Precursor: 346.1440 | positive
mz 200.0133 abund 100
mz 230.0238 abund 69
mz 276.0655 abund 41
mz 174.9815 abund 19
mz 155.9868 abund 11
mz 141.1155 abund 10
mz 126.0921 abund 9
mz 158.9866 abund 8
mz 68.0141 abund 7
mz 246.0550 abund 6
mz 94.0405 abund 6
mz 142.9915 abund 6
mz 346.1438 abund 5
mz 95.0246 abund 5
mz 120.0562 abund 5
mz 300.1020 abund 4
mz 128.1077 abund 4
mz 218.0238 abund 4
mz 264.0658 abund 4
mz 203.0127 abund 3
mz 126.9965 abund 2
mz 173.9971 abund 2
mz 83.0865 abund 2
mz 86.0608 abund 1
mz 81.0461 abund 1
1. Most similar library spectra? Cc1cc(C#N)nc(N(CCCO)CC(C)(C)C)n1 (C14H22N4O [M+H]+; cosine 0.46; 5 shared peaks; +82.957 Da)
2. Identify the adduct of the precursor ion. [M+H]+
3. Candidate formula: C14H23N3O5S
4. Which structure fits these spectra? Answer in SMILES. O1CCN(S(=O)(=O)c2[nH]ncc2C(=O)OCC)CC1C(C)(C)C
5. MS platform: Bruker timsTOF Pro 2
6. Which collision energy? 20/40/60 eV combined
7. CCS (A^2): 179.6
